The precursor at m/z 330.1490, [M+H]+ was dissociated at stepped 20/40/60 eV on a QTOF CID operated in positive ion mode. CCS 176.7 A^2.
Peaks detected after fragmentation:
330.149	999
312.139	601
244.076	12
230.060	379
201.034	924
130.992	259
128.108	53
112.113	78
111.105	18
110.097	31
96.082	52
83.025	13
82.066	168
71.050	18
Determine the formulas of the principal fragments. 312.139 C14H22N3O3S+; 230.060 C8H12N3O3S+; 201.034 C7H9N2O3S+
Chemical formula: C14H23N3O4S
Note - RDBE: 5
Propose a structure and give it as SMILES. CCC1(O)CCN(S(=O)(=O)c2cnn(C3CCOC3)c2)CC1
